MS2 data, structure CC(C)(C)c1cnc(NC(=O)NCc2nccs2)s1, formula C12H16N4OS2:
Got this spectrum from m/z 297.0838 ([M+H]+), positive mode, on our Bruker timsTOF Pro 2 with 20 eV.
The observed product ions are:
{"mz": [98.0063,115.0330,183.0595],
 "intensity": [0.09,0.47,1.00],
 "annotation": ["C4H4NS+","C4H7N2S+","C8H11N2OS+"]}
Ion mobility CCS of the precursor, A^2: 168.0
